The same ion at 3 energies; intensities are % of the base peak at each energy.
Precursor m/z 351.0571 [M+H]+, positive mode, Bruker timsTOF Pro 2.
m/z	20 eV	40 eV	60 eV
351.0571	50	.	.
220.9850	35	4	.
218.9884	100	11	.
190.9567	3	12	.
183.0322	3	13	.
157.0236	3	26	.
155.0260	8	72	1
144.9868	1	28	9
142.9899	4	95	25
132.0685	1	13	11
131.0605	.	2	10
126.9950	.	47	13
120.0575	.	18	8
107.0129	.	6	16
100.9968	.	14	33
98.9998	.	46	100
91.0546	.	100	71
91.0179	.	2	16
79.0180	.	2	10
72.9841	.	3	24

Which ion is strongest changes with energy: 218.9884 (C8H8ClO3S+) at the low end, 98.9998 (C5H4Cl+) at the high end.
{"formula": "C16H15ClN2O3S", "smiles": "c1c(S(=O)(=O)n2c(C)nc3ccccc32)ccc(Cl)c1OCC"}
